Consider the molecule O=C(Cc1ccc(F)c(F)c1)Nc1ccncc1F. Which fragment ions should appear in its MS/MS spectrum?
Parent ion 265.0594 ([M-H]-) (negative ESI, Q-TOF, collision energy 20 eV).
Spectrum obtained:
Dominant [over 30%]: m/z 127.037 [C7H5F2-] / 245.053 [C13H7F2N2O-] / 265.059 [C13H8F3N2O-]
Intermediate [5 to 30%]: m/z 111.037 [C5H4FN2-] / 153.016 [C8H3F2O-]
Collision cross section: 155.1
